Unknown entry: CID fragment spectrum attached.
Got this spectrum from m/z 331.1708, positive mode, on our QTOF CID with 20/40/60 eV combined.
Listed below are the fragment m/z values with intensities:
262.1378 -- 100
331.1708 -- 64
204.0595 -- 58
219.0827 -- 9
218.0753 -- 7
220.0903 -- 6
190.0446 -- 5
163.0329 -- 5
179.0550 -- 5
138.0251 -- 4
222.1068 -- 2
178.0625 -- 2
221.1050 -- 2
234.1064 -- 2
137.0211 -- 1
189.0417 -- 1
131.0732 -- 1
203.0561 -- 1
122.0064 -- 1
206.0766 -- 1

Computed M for [M+H]+: 331.1708 - 1.0073 = 330.1635
Candidates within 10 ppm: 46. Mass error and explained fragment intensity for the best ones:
C15H26F4OS -1.6 ppm, 86%
C10H21F3N6O3 +2.4 ppm, 87%
C16H22N6S +2.6 ppm, 93%
C15H24ClFN4O +3.8 ppm, 91%
The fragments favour C16H22N6S (+2.6 ppm; RDBE 9).
Top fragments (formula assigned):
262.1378 C14H20N3S+, loss of C2H3N3
220.0903 C11H14N3S+, loss of C5H9N3
219.0827 C11H13N3S+, loss of C5H10N3
218.0753 C11H12N3S+, loss of C5H11N3
204.0595 C10H10N3S+, loss of C6H13N3
190.0446 C9H8N3S+, loss of C7H15N3
163.0329 C8H7N2S+, loss of C8H16N4
Candidate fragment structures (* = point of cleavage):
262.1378 *CC(C)Nc1nc(C)nc2scc(CC(C)C)c12
220.0903 *Nc1nc(C)nc2scc(CC(C)C)c12
219.0827 *Nc1nc(C)nc2scc(CC(C)C)c12
218.0753 *Nc1nc(C)nc2scc(CC(C)C)c12
Match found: C16H22N6S / c1(NC(C)Cn2cncn2)nc(C)nc2scc(CC(C)C)c12
